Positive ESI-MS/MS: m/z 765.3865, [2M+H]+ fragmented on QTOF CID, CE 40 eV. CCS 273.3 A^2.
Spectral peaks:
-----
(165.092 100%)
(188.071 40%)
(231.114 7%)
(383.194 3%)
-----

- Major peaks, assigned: 231.114 C13H15N2O2+; 188.071 C11H10NO2+; 165.092 C10H13O2+
- Determine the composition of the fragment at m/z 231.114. C13H15N2O2+
- What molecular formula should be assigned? C22H26N2O4
- Present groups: amide; lactam; methoxy; benzene ring
- Predicted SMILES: COc1cc(C)c(CN(C)C(=O)c2ccc3c(c2)CCCC(=O)N3)cc1OC
